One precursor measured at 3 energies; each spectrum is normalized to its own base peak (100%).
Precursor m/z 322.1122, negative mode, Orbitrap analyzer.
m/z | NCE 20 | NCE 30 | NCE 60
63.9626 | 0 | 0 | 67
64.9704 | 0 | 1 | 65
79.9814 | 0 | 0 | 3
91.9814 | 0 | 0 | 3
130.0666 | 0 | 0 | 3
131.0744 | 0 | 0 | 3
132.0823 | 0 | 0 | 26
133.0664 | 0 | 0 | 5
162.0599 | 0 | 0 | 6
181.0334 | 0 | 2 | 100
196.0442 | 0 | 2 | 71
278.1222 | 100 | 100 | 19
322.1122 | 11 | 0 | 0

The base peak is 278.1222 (C15H20NO2S-) when the collision energy is low and 181.0334 (C9H9O2S-) when it is high.
Q: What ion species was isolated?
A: [M-H]-
Q: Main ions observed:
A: 278.1222 C15H20NO2S-, 196.0442 C9H10NO2S-, 181.0334 C9H9O2S-, 64.9704 HO2S-, 63.9626 O2S-
Q: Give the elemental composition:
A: C16H21NO4S
Q: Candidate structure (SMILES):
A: O=C(O)CC1CCCCN1S(=O)(=O)c1ccc2c(c1)CCC2
